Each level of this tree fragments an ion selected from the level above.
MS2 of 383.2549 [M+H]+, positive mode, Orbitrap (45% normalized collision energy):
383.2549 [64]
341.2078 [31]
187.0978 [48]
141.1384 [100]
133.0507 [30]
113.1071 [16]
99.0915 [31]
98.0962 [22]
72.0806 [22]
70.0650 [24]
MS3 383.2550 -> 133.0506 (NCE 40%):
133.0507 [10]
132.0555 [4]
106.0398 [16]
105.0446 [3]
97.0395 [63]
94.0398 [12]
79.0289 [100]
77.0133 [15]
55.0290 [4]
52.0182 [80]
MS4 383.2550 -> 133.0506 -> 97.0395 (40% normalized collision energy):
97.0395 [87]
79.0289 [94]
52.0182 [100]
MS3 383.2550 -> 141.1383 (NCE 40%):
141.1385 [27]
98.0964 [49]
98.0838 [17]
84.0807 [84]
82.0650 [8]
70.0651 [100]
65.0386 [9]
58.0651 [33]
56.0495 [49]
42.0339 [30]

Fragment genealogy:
C21H31N6O+ -(C15H26N2O)-> C6H5N4+
C21H31N6O+ -(C13H14N4O)-> C8H17N2+
Question: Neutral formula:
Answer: C21H30N6O
Question: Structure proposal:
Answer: CC(C)N1CCN(CC#CCOC2CCN(c3nccnc3C#N)CC2)CC1
